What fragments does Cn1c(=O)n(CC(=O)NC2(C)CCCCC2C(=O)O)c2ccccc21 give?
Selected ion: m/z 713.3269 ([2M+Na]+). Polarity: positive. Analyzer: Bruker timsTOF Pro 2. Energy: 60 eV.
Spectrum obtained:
162.0893 | 5
228.0749 | 45
229.0588 | 63
368.1589 | 100
CCS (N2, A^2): 254.7
